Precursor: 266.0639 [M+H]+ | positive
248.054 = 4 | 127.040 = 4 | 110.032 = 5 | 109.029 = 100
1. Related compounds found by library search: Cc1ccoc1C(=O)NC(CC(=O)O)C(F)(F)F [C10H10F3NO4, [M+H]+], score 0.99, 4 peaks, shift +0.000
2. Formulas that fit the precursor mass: C10H10F3NO4 (+1.6 ppm), C8H7N7O4 (+2.5 ppm), C6H9F2N7OS (+3.4 ppm); 27 CHNOPSFCl formulas within 10 ppm
3. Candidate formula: C10H10F3NO4
4. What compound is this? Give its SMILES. Cc1ccc(C(=O)NC(CC(=O)O)C(F)(F)F)o1
5. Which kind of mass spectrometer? Bruker timsTOF Pro 2
6. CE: 20/40/60 eV combined
7. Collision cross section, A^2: 148.3
